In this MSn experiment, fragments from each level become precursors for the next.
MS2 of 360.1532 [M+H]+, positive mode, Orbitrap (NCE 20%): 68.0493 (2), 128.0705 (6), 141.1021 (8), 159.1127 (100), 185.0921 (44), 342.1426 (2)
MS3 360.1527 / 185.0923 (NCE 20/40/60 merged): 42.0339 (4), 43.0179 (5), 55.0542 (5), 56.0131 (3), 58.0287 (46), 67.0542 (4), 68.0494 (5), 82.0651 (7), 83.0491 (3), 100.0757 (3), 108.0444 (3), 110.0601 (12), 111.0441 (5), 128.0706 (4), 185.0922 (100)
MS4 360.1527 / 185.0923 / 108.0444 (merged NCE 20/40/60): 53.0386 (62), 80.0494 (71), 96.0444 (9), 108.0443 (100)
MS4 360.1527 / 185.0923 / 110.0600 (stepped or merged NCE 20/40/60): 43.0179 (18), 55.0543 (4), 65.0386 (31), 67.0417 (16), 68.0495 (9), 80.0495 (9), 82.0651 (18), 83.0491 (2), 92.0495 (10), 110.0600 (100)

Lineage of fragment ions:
C16H21F3N3O3+, minus C8H8F3N gives C8H13N2O3+, minus C2H7NO2 gives C6H6NO+
C16H21F3N3O3+, minus C8H8F3N gives C8H13N2O3+, minus C2H5NO2 gives C6H8NO+
Question: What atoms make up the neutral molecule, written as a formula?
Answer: C16H20F3N3O3
Question: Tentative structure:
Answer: CNC(=O)CC1CN(C(=O)NCc2cccc(C(F)(F)F)c2)CC1O
